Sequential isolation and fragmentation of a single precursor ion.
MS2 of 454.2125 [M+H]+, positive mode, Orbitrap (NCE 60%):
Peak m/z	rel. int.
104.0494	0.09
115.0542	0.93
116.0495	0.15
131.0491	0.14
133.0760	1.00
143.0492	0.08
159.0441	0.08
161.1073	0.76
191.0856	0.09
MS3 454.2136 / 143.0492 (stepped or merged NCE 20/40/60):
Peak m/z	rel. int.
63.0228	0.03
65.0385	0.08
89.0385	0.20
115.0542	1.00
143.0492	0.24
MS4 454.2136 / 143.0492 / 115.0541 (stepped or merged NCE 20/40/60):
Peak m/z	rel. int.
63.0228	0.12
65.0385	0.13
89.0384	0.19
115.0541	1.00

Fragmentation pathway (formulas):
C28H28N3O3+, minus C18H21N3O2 gives C10H7O+, minus CO gives C9H7+
{"formula": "C28H27N3O3", "smiles": "CCOc1ccc(N2C(=O)C3C(c4ccccc4)N4CCCN4C3(c3ccccc3)C2=O)cc1"}
